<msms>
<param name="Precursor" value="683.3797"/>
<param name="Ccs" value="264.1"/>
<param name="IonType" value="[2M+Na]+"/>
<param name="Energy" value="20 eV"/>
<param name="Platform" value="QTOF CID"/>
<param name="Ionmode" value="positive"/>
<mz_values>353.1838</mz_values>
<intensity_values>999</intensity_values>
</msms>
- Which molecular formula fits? C19H26N2O3
